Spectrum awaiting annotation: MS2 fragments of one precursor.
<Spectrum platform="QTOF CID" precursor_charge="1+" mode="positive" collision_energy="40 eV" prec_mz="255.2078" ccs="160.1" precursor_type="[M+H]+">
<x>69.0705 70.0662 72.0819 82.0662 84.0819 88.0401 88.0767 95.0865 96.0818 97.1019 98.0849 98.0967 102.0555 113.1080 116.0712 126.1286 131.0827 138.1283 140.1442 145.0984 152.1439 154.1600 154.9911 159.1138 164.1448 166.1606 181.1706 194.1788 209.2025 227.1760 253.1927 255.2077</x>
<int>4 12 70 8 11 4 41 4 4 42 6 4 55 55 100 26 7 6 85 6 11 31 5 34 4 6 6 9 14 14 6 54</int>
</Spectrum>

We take [M+H]+, so the intact neutral weighs 255.2078 - 1.0073 = 254.2005 Da.
Candidates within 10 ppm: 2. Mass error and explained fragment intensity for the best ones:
C14H26N2O2 +4.3 ppm, 76%
C9H24F2N6 -9.9 ppm, 1%
m/z 116.0712 is explained by C14H26N2O2 as C5H10NO2+; no subformula of C9H24F2N6 matches it.
Consensus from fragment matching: C14H26N2O2 (+4.3 ppm error, RDBE 3).
Reading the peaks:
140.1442 C9H18N+, loss of C5H9NO2
116.0712 C5H10NO2+, loss of C9H17N
113.1080 C6H13N2+, loss of C8H14O2
102.0555 C4H8NO2+, loss of C10H19N
97.1019 C7H13+, loss of C7H14N2O2
88.0767 C4H10NO+, loss of C10H17NO
72.0819 C4H10N+, loss of C10H17NO2
Interpreted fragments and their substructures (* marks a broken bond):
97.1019 *CC1CCCCC1
Structure: O=C(O)CN1CCCN(CC2CCCCC2)CC1 (C14H26N2O2).
Other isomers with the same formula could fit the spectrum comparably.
